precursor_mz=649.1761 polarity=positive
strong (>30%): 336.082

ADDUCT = [2M+Na]+
NEUTRAL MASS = 313.0926
FORMULA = C15H14F3NO3
INSTRUMENT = Bruker timsTOF Pro 2
COLLISION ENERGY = stepped 20/40/60 eV
CCS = 231.1
